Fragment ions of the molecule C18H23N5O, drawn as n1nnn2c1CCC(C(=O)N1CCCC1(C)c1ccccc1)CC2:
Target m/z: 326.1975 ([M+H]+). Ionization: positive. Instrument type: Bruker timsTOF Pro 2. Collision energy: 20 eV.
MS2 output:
(326.1982, 100)[C18H24N5O+] (112.0767, 86)[C6H10NO+]
(298.1922, 49) (145.1022, 41)[C11H13+]
(256.1701, 33)[C17H22NO+] (154.0982, 12)
(117.0704, 4)[C9H9+] (137.0715, 3)
(188.1073, 3)[C12H14NO+]
